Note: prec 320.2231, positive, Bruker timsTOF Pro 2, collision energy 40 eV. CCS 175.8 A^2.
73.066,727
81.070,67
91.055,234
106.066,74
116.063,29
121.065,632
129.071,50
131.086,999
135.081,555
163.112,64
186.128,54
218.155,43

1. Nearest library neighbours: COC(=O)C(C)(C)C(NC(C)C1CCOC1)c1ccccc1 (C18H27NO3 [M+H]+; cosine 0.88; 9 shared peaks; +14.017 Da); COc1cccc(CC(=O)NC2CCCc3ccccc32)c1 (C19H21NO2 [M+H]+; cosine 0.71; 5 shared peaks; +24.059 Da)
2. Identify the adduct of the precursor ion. [M+H]+
3. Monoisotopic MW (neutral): 319.2147
4. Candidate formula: C19H29NO3
5. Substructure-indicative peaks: 91.055 = benzyl/tropylium
6. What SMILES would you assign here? COC(=O)C(C)(C)C(NC1CCC(OC)CC1)c1ccccc1
